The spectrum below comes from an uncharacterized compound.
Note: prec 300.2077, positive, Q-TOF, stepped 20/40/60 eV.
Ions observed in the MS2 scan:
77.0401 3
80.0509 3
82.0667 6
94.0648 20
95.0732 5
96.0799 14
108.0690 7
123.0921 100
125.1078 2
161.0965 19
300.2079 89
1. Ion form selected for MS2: [M+H]+
2. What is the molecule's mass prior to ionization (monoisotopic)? 299.1998
3. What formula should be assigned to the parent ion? C18H26N3O+
4. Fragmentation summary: 161.0965 C11H13O+; 123.0921 C7H11N2+; 108.0690 C6H8N2+; 95.0732 C6H9N+; 94.0648 C6H8N+
5. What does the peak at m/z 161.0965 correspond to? C11H13O+
6. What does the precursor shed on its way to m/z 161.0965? C7H13N3
7. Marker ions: 77.0401 = phenyl
8. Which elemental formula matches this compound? C18H25N3O
9. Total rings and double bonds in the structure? 8
10. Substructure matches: secondary amine; benzene ring; pyrazole
11. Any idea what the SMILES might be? Cc1nn(C)c(C)c1CNCc1ccc2c(c1)CC(C)(C)O2
